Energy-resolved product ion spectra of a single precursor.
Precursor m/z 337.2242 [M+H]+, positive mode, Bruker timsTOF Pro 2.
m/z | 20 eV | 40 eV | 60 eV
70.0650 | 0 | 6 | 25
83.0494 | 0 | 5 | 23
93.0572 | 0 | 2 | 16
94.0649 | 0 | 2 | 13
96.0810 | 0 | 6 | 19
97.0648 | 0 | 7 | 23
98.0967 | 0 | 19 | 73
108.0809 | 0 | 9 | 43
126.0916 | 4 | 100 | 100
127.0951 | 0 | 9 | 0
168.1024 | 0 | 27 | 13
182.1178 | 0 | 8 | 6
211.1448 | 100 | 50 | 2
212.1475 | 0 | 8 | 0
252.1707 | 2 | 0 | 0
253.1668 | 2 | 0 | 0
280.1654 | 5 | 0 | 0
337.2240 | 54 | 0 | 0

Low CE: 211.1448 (C11H19N2O2+) most intense. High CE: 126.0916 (C7H12NO+) most intense.
Question: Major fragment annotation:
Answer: 211.1448 C11H19N2O2+; 168.1024 C9H14NO2+; 126.0916 C7H12NO+; 108.0809 C7H10N+; 98.0967 C6H12N+; 97.0648 C6H9O+; 96.0810 C6H10N+; 94.0649 C6H8N+
Question: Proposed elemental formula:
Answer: C17H28N4O3
Question: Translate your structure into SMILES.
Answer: CCCCc1nc(CN2CCC(C(O)C(=O)NC3CC3)CC2)no1
Question: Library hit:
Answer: 2-{1-[(5-butyl-1,2,4-oxadiazol-3-yl)methyl]piperidin-4-yl}-N-cyclopropyl-2-hydroxyacetamide
